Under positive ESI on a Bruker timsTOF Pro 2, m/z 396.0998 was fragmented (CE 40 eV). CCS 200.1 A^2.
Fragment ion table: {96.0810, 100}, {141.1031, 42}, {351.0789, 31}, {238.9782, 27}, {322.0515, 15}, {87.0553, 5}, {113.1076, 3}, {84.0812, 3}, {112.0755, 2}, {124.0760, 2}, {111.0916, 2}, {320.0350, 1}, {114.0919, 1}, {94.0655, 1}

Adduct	[M+H]+
Formula	C17H19Cl2N5O2
Name	N-[1-(carbamoylmethyl)piperidin-3-yl]-1-(2,4-dichlorophenyl)-1H-pyrazole-3-carboxamide
Smiles	c1c(Cl)ccc(-n2ccc(C(=O)NC3CCCN(CC(N)=O)C3)n2)c1Cl
